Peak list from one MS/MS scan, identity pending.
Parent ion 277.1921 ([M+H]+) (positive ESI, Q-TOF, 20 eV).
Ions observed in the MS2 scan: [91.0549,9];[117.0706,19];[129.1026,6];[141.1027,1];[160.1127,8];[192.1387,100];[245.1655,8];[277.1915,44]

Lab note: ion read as [M+H]+, so M = 277.1921 - 1.0073 = 276.1848 Da.
Formula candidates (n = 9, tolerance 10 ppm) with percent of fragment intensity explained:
C13H25FN2O3 -0.4 ppm, 5%
C16H24N2O2 +3.8 ppm, 100%
C11H25ClN6 +6.9 ppm, 66%
C9H21FN8O +9.4 ppm, 76%
We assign C16H24N2O2, which fits the MS/MS peaks best (+3.8 ppm; RDBE = 6).
Annotated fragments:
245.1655 C15H21N2O+, loss of methanol (CH4O)
192.1387 C12H18NO+, loss of C4H7NO
160.1127 C11H14N+, loss of C5H11NO2
129.1026 C6H13N2O+, loss of C10H12O
117.0706 C9H9+, loss of C7H16N2O2
91.0549 C7H7+, loss of C9H18N2O2; benzyl/tropylium
Substructures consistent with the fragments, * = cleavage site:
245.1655 *CC(Cc1ccccc1)N(C)CC(=O)NC1CC1
192.1387 *CN(C)C(COC)Cc1ccccc1
160.1127 *CC(Cc1ccccc1)N(C)C*
129.1026 *N(C)CC(=O)NC1CC1
Final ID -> COCC(Cc1ccccc1)N(C)CC(=O)NC1CC1 | C16H24N2O2
